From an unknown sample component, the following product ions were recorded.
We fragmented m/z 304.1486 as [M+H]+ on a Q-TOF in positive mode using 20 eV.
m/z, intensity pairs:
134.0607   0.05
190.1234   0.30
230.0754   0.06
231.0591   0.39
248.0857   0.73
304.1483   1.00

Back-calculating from [M+H]+, 304.1486 - 1.0073 yields a neutral mass of 303.1413 Da.
Of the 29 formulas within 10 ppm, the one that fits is C16H21N3OS (+2.6 ppm, RDBE 8).
Explaining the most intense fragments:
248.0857 C12H14N3OS+, loss of butene (C4H8)
231.0591 C12H11N2OS+, loss of C4H11N
230.0754 C12H12N3S+, loss of C4H10O
190.1234 C12H16NO+, loss of C4H6N2S
134.0607 C8H8NO+, loss of C8H14N2S
Fragmentation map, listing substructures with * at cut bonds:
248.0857 *NC(=O)c1cccc(CSc2nccn2C)c1
231.0591 *C(=O)c1cccc(CSc2nccn2C)c1
190.1234 *Cc1cccc(C(=O)NC(C)(C)C)c1
134.0607 *Cc1cccc(C(=O)N*)c1
Record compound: N-tert-butyl-3-{[(1-methyl-1H-imidazol-2-yl)sulfanyl]methyl}benzamide [C16H21N3OS] Cn1ccnc1SCc1cccc(C(=O)NC(C)(C)C)c1
